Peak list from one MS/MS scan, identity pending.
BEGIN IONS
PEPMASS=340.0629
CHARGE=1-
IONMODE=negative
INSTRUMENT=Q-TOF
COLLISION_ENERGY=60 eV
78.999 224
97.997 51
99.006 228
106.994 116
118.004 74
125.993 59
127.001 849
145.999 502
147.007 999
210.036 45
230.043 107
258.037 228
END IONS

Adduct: [M-H]-
Precursor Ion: C16H13F3NO2S-
Formula: C16H14F3NO2S
Smiles: CSCCc1ccc(NC(=O)c2cc(F)c(F)c(O)c2F)cc1
